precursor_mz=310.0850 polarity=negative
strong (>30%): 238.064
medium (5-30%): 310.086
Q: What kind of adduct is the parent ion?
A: [M-H]-
Q: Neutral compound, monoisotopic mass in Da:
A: 311.0924
Q: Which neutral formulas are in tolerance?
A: C15H18ClNO4 (-0.5 ppm), C10H15F2N3O6 (-2.0 ppm), C8H14F5N3O4 (+5.9 ppm); 48 CHNOPSFCl formulas within 10 ppm
Q: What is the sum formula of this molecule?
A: C15H18ClNO4
Q: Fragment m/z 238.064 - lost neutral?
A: C3H4O2
Q: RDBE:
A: 7
Q: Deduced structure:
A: O=C(O)CCN(C(=O)c1cccc(Cl)c1)C1CCOCC1
Q: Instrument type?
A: Bruker timsTOF Pro 2
Q: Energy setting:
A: 20 eV
Q: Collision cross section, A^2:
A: 183.5
